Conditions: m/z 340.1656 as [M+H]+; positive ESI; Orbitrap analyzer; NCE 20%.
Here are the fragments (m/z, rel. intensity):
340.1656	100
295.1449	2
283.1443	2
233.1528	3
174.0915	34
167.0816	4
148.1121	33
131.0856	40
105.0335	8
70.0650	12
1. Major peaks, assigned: 174.0915 C11H12NO+; 148.1121 C10H14N+; 131.0856 C10H11+
2. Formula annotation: C19H21N3O3
3. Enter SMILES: NC(=O)COc1ccc(NC(=O)N2CCCC2c2ccccc2)cc1
